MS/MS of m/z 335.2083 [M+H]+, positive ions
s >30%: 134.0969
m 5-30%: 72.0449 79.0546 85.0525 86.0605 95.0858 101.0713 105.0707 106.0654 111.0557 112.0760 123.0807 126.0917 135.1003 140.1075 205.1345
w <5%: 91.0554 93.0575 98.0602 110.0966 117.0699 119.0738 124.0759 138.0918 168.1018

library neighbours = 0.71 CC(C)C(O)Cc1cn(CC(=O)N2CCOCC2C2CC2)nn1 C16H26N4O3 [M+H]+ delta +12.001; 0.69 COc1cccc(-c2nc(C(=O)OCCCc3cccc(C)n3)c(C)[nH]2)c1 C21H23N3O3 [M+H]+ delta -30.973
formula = C17H26N4O3
precursor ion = C17H27N4O3+
fragments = 140.1075 C8H14NO+; 134.0969 C9H12N+; 106.0654 C7H8N+
smiles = O=C(Cn1cc(C2CCCCC2O)nn1)N1CCOCC1C1CC1
instrument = Bruker timsTOF Pro 2
collision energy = 40 eV
ccs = 185.4
